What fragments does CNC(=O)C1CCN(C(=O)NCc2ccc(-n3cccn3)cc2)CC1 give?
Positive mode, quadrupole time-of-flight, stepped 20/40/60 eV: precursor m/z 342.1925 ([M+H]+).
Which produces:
strong (>30%): 157.077
medium (5-30%): 130.066 128.062 112.076
weak (<5%): 103.055 127.055 84.081
CCS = 174.2
